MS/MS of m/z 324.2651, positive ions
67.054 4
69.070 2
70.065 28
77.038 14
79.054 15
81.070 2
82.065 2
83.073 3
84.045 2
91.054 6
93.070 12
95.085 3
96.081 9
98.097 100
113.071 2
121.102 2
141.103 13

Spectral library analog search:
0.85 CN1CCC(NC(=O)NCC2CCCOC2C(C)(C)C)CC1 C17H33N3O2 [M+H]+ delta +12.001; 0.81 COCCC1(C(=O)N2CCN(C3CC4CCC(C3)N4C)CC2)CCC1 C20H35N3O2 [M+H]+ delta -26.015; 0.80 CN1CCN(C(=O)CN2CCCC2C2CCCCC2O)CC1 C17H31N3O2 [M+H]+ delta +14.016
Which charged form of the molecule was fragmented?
[M+H]+
Anyone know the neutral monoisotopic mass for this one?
323.2573
Possible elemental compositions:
C18H33N3O2 (+1.7 ppm), C15H34FN3O3 (-1.8 ppm), C13H34ClN7 (+4.3 ppm), C11H30FN9O (+6.5 ppm), C16H32F3N3 (+9.3 ppm); 8 CHNOPSFCl formulas within 10 ppm
Assigned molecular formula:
C18H33N3O2
Formula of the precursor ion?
C18H34N3O2+
Fragment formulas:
98.097 C6H12N+; 79.054 C6H7+; 70.065 C4H8N+
Structural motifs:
tertiary amine, urea, piperidine
SMILES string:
C1CCCCC12C(NC(=O)NC1CCN(C)CC1)CC2OCC
Instrument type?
Bruker timsTOF Pro 2
Collision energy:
60 eV
Collision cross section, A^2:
186.1
